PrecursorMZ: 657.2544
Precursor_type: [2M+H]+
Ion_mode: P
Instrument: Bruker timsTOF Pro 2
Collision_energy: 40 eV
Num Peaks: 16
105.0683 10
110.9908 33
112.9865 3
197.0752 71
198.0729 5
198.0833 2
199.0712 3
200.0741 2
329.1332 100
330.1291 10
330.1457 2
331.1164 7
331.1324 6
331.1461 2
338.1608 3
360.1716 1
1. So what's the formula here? C18H20N2O2S
2. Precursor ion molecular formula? C36H41N4O4S2+
3. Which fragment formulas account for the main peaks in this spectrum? 197.0752 C9H13N2OS+; 110.9908 C5H3OS+; 105.0683 C8H9+
4. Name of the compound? 2-(3-methylphenyl)-1-[4-(thiophene-3-carbonyl)piperazin-1-yl]ethan-1-one
5. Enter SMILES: c1(CC(=O)N2CCN(C(=O)c3ccsc3)CC2)cccc(C)c1
